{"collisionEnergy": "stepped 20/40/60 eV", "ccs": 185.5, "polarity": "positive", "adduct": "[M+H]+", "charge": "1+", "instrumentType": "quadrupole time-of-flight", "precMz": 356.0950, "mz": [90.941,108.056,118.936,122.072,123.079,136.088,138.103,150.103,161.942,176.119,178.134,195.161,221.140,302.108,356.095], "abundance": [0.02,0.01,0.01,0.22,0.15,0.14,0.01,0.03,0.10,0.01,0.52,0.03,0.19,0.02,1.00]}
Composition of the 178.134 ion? C10H16N3+. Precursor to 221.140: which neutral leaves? C3H2ClNOS. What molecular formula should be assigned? C14H18ClN5O2S. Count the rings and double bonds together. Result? 8. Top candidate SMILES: C1CCc2nnc(CCCNC(=O)c3snc(O)c3Cl)n2CC1. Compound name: 4-chloro-3-hydroxy-N-(3-{5H,6H,7H,8H,9H-[1,2,4]triazolo[4,3-a]azepin-3-yl}propyl)-1,2-thiazole-5-carboxamide.
